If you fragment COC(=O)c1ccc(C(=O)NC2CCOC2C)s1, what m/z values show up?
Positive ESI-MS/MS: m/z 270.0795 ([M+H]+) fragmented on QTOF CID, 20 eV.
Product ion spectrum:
# mz,INTENSITY
270.080,50
252.070,3
186.022,15
170.993,6
168.996,100
85.065,4
84.081,7
Ion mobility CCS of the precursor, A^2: 158.3
